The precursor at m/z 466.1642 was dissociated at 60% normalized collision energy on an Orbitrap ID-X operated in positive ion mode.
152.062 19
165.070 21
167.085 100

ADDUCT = [M+H]+
FORMULA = C29H23NO5
SMILES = O=C(OC(C(=O)c1ccccc1)c1ccccc1)c1cccc(N2C(=O)C3CC=CCC3C2=O)c1
NAME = 2-oxo-1,2-diphenylethyl 3-(1,3-dioxo-1,3,3a,4,7,7a-hexahydro-2H-isoindol-2-yl)benzoate
